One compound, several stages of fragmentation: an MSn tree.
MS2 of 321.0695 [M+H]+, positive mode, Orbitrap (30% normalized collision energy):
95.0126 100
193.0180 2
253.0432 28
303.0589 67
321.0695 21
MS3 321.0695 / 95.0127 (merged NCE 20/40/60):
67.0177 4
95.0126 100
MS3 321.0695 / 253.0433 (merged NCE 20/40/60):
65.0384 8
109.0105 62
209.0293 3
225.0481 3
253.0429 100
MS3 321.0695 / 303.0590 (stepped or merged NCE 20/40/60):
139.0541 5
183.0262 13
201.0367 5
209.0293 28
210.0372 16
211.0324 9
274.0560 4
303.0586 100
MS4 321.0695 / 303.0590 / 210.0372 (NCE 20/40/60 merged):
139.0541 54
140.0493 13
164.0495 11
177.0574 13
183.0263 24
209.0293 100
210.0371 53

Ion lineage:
C18H13N2O2S+, minus C13H10N2S gives C5H3O2+
C18H13N2O2S+, minus C4H4O gives C14H9N2OS+
C18H13N2O2S+, minus H2O gives C18H11N2OS+, minus C5H3NO gives C13H8NS+
1. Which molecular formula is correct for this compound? C18H12N2O2S
2. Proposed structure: O=C(Nc1ccccc1-c1nc2ccccc2s1)c1ccco1
